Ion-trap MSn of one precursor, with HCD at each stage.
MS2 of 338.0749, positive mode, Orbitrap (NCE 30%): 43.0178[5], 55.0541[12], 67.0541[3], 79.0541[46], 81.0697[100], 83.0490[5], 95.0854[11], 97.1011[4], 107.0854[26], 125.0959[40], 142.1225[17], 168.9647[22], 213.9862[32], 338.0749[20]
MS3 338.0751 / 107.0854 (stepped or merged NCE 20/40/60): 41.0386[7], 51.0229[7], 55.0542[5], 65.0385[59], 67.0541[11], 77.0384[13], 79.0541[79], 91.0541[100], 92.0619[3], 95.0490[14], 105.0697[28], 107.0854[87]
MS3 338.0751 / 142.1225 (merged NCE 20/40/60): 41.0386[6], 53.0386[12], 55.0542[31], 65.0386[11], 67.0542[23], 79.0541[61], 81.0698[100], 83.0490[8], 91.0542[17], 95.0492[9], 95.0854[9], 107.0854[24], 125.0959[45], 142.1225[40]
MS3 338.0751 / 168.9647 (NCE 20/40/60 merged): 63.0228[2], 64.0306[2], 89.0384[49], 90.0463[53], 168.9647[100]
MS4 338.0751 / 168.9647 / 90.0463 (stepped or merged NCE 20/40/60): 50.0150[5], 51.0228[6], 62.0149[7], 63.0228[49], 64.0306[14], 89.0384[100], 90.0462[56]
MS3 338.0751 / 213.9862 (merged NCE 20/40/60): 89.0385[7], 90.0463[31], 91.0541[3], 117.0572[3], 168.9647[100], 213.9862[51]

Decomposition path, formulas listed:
C16H21BrNO2+, minus C8H10BrNO2 gives C8H11+
C16H21BrNO2+, minus C8H5BrO gives C8H16NO+
C16H21BrNO2+, minus C9H15NO2 gives C7H6Br+, minus Br gives C7H6+
C16H21BrNO2+, minus C8H12O gives C8H9BrNO+
ADDUCT: [M+H]+
FORMULA: C16H20BrNO2
SMILES: O=C(Cc1ccc(Br)cc1)NC1CCC12CCOCC2
